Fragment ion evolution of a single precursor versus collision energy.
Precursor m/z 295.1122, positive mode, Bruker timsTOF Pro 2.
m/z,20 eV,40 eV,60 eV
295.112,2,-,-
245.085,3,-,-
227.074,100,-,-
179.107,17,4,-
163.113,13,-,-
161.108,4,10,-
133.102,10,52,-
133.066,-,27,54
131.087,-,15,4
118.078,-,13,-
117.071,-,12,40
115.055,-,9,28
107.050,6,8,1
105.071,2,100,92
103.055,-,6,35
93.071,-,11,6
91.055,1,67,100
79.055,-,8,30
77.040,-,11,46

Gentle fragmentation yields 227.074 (C11H15O3S+) as the main ion, while stronger fragmentation makes 91.055 (C7H7+) the main ion.
Q: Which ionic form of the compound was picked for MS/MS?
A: [M+H]+
Q: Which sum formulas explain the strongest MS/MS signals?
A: 227.074 C11H15O3S+, 163.113 C11H15O+, 133.102 C10H13+, 131.087 C10H11+, 118.078 C9H10+, 117.071 C9H9+, 91.055 C7H7+, 79.055 C6H7+
Q: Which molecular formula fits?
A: C14H18N2O3S
Q: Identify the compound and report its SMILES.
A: COc1ccc(S(=O)(=O)n2cccn2)cc1C(C)(C)C
Q: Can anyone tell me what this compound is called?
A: 1-(3-tert-butyl-4-methoxybenzenesulfonyl)-1H-pyrazole
